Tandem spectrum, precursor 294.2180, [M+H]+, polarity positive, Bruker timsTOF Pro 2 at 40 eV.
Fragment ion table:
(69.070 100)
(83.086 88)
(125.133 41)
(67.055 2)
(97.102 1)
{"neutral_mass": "293.2103", "formula": "C16H27N3O2", "smiles": "C1C(C)CC(C)(C)CC1C(=O)N(C)C(C)c1nc(C)no1", "name": "N,3,3,5-tetramethyl-N-[1-(3-methyl-1,2,4-oxadiazol-5-yl)ethyl]cyclohexane-1-carboxamide"}
